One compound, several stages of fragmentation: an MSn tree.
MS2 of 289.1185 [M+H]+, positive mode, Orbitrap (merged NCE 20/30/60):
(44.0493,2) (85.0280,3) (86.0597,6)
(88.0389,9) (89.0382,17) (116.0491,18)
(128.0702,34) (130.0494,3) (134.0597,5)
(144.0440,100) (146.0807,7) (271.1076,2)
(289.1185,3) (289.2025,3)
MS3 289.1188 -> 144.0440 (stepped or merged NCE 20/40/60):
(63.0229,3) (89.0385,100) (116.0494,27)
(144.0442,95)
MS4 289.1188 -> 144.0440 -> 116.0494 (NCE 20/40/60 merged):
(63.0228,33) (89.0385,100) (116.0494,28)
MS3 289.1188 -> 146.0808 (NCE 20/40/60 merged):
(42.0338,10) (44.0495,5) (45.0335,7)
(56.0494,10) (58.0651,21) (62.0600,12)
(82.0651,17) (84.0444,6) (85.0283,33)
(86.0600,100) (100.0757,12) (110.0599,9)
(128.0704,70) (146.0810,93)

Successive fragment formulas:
C15H17N2O4+ -(C6H11NO3)-> C9H6NO+ -(CO)-> C8H6N+
C15H17N2O4+ -(C9H5NO)-> C6H12NO3+
FORMULA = C15H16N2O4
SMILES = O=C(O)CC1CN(C(=O)c2cc3ccccc3[nH]2)CCO1
